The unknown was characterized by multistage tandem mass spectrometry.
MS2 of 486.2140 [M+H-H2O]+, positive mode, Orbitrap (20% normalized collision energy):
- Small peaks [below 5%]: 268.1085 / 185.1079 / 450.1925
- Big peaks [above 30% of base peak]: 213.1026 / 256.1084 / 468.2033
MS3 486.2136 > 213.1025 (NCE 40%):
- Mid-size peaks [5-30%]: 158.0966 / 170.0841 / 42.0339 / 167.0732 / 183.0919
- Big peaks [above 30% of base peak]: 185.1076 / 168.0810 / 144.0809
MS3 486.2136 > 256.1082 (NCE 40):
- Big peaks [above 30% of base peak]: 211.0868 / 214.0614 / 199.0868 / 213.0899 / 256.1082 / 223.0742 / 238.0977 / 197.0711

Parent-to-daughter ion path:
C27H28N5O4+ -(C14H15N3O3)-> C13H13N2O+
C27H28N5O4+ -(C13H14N2O2)-> C14H14N3O2+
Q: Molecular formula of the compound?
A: C27H29N5O5
Q: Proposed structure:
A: CC(C)C1(O)NC(=O)C(CC2(O)c3ccccc3N3C(=O)C(C)(C)NC32)n2c1nc1ccccc1c2=O
Q: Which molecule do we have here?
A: Scequinadoline I
